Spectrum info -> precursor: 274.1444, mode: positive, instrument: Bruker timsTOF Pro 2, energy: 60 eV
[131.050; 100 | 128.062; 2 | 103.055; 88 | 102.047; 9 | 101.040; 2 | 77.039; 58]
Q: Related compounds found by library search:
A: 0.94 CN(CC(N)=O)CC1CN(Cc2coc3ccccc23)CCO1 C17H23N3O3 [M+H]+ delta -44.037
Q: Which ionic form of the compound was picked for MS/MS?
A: [M+H]+
Q: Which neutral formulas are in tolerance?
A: C8H21ClFN5O2 (+1.3 ppm), C16H19NO3 (+2.3 ppm), C11H20ClN5O (+5.4 ppm), C14H16FN5 (-6.8 ppm); 13 CHNOPSFCl formulas within 10 ppm
Q: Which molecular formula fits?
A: C16H19NO3
Q: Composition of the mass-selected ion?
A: C16H20NO3+
Q: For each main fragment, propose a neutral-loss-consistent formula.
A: 131.050 C9H7O+, 103.055 C8H7+, 102.047 C8H6+, 77.039 C6H5+
Q: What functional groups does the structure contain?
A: amide; benzene ring; furan
Q: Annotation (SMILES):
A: CCOC1CC(C(=O)NCc2coc3ccccc23)C1
